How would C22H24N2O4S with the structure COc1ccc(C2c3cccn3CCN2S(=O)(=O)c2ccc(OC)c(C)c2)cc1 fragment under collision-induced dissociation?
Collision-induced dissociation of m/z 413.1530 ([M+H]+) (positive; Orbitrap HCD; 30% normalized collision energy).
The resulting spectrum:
high (>30%)	121.0647
mid (5-30%)	185.0268, 413.1534, 305.0959
low (<5%)	227.1182, 212.1071, 186.0914, 149.0710
